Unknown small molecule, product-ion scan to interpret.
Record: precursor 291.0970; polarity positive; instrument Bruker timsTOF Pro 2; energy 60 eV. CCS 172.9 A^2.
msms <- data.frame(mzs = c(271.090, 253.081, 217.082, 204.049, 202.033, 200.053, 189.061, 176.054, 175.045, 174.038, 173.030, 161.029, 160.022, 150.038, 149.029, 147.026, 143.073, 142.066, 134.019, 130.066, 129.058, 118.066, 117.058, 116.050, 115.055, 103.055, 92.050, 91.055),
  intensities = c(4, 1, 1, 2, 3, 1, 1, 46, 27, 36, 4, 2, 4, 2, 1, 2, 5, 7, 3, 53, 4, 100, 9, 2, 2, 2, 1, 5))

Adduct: [M+H]+
Precursor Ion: C15H16FN2OS+
Neutral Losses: FH (hydrogen fluoride) to 271.090
Formula: C15H15FN2OS
Smiles: Cc1cnccc1-c1ccc(C(=O)N2CCC(F)C2)s1
Name: 4-{5-[(3S)-3-fluoropyrrolidine-1-carbonyl]thiophen-2-yl}-3-methylpyridine
